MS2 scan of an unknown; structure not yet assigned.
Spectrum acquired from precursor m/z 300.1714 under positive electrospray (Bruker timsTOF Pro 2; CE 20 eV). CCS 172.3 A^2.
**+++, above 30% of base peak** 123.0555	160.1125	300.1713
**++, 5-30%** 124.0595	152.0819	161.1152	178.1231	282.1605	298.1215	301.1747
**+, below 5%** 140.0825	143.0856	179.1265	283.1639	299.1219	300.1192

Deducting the [M+H]+ adduct from the precursor gives 300.1714 - 1.0073 = 299.1641 Da.
22 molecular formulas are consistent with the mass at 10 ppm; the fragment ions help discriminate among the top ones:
C14H22FN3O3 -1.3 ppm, 72%
C8H23FN7O2P +2.1 ppm, 42%
C17H21N3O2 +2.5 ppm, 77%
C10H18FN9O +7.7 ppm, 75%
C14H25N3O2S -8.8 ppm, 70%
Scoring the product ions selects C17H21N3O2 (mass error +2.5 ppm, RDBE 9).
Which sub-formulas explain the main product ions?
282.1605 C17H20N3O+, loss of water (H2O)
178.1231 C11H16NO+, loss of C6H6N2O
160.1125 C11H14N+, loss of C6H8N2O2
152.0819 C7H10N3O+, loss of C10H12O
143.0856 C11H11+, loss of C6H11N3O2
123.0555 C6H7N2O+, loss of C11H15NO
Solution: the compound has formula C17H21N3O2 and SMILES Cc1[nH]nc(C(=O)N2CCC(CO)(c3ccccc3)C2)c1C.
